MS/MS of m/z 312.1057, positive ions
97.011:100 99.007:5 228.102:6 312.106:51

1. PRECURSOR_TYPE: [M+H-H2O]+
2. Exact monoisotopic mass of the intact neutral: 329.1086
3. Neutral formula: C18H19NO3S
4. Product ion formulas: 228.102 C14H14NO2+; 97.011 C5H5S+
5. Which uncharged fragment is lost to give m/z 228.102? C4H4S
6. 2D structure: O=C(O)C1CCC(C(=O)N(Cc2ccsc2)c2ccccc2)C1
7. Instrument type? Bruker timsTOF Pro 2
8. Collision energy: 20 eV
9. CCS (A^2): 167.9
